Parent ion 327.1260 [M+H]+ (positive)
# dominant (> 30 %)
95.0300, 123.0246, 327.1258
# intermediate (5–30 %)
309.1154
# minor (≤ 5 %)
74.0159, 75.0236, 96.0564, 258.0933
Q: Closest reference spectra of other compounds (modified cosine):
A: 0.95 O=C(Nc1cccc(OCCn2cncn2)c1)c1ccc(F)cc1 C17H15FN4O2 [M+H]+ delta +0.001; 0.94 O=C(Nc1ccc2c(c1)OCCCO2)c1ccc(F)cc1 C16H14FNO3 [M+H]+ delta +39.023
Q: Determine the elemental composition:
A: C17H15FN4O2
Q: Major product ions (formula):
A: 309.1154 C17H14FN4O+; 123.0246 C7H4FO+; 95.0300 C6H4F+
Q: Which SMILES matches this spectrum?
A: O=C(Nc1cccc(OCCn2cncn2)c1)c1cccc(F)c1
Q: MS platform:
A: Bruker timsTOF Pro 2
Q: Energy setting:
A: stepped 20/40/60 eV
Q: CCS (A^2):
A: 170.7
